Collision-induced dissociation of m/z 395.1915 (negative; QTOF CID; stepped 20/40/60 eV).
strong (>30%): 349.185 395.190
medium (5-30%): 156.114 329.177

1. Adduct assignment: [M+HCOO]-
2. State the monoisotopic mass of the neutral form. 350.1930
3. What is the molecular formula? C15H25F3N4O2
4. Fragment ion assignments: 349.185 C15H24F3N4O2-; 329.177 C15H23F2N4O2-; 156.114 C7H14N3O-
5. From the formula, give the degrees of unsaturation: 4
6. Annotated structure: NC(=O)CN1CCC(NC(=O)NC2CCCC(C(F)(F)F)C2)CC1
